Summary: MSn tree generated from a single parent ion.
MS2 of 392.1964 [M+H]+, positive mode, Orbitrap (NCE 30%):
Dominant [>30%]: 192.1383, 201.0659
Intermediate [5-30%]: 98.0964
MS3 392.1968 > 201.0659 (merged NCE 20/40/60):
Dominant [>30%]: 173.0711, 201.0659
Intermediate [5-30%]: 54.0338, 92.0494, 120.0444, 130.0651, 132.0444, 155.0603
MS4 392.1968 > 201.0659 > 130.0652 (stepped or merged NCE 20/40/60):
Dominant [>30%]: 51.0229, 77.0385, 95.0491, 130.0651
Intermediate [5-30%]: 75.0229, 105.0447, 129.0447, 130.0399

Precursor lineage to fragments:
C23H26N3O3+ -(C12H17NO)-> C11H9N2O2+ -(C2HNO2)-> C9H8N+
formula	C23H25N3O3
smiles	O=C(CCc1nc2ccccc2c(=O)[nH]1)N1CCC(COc2ccccc2)CC1
